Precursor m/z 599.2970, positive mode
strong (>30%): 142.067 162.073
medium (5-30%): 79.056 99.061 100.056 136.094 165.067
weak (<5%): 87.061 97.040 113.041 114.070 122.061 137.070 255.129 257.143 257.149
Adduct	[2M+H]+
Formula	C14H19F2N3O2
Precursor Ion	C28H39F4N6O4+
Smiles	Cc1noc(C2CC2)c1NC(=O)N1CCCC(F)(F)CC1
Instrument	Bruker timsTOF Pro 2
Collision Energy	60 eV
Ccs	239.1
